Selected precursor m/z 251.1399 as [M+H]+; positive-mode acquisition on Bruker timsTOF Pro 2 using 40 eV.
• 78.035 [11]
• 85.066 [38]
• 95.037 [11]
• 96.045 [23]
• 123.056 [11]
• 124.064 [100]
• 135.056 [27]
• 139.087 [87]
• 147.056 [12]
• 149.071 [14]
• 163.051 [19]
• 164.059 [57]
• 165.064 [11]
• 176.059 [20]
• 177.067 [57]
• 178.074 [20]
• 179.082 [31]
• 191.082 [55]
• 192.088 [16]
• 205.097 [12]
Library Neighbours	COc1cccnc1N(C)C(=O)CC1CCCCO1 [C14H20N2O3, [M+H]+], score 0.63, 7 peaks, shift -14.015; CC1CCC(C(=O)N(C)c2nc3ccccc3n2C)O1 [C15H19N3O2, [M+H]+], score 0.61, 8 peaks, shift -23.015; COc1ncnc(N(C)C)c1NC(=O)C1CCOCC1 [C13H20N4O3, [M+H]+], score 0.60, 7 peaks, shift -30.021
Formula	C13H18N2O3
Fragments	191.082 C10H11N2O2+, 177.067 C9H9N2O2+, 164.059 C8H8N2O2+, 139.087 C7H11N2O+, 124.064 C6H8N2O+
Smiles	C1CCCC(C(=O)N(C)c2ncccc2OC)O1
